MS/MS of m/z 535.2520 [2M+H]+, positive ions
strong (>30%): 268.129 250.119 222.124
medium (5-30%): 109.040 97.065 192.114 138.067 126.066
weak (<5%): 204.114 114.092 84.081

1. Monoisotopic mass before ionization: 267.1219
2. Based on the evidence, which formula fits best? C12H17N3O4
3. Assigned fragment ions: 268.129 C12H18N3O4+; 250.119 C12H16N3O3+; 222.124 C11H16N3O2+; 109.040 C5H5N2O+; 97.065 C6H9O+
4. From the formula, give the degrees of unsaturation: 6
5. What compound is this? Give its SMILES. Cc1cc(C(=O)NCC2(C(=O)O)CCOCC2)n[nH]1
6. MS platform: Bruker timsTOF Pro 2
7. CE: stepped 20/40/60 eV
8. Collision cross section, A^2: 237.0
